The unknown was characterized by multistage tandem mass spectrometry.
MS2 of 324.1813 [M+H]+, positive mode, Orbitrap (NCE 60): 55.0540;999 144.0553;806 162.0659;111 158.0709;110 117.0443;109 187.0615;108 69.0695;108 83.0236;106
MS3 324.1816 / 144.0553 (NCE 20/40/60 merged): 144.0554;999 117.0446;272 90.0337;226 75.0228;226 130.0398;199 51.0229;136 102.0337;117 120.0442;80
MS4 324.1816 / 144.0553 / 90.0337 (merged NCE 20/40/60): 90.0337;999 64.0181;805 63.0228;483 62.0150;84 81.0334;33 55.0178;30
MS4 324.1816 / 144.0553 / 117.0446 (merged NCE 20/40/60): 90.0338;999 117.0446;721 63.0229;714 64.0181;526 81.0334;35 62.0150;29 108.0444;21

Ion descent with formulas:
C18H22N5O+, minus C10H16N2O gives C8H6N3+, minus C2H2N2 gives C6H4N+
C18H22N5O+, minus C10H16N2O gives C8H6N3+, minus CHN gives C7H5N2+
Composition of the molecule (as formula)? C18H21N5O. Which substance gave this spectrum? N-(CYCLOHEXYLMETHYL)-4-(5-METHYL-1,3,4-OXADIAZOL-2-YL)PHTHALAZIN-1-AMINE. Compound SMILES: Cc1nnc(-c2nnc(NCC3CCCCC3)c3ccccc23)o1.
